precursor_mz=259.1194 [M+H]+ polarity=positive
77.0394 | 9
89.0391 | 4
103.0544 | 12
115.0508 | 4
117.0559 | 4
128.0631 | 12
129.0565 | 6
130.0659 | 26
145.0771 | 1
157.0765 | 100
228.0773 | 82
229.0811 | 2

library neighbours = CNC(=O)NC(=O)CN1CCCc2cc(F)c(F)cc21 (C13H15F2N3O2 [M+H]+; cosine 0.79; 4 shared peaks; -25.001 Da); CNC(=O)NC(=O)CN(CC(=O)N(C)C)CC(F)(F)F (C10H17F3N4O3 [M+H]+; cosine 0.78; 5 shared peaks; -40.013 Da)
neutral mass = 258.1117
formula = C13H14N4O2
fragments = 228.0773 C12H10N3O2+, 157.0765 C10H9N2+, 115.0508 C4H7N2O2+, 77.0394 C6H5+
diagnostic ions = 77.0394 = phenyl
rdbe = 9
smiles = CNC(=O)NC(=O)Cn1cc(-c2ccccc2)cn1
instrument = Bruker timsTOF Pro 2
collision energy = stepped 20/40/60 eV
ccs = 223.5
